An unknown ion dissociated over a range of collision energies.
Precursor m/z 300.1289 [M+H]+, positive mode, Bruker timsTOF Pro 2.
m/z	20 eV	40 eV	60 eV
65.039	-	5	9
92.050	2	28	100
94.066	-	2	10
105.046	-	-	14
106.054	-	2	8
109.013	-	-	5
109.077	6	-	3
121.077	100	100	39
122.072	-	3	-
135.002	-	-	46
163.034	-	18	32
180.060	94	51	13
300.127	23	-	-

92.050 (C6H6N+) becomes the base peak at high energy, while 121.077 (C7H9N2+) holds that role at low energy.
{"fragments": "180.060 C8H10N3S+; 163.034 C8H7N2S+; 135.002 C6H3N2S+; 121.077 C7H9N2+; 105.046 C6H5N2+; 92.050 C6H6N+", "formula": "C15H17N5S", "smiles": "c1(NCc2ncccc2NC)nc(CC)nc2sccc12"}
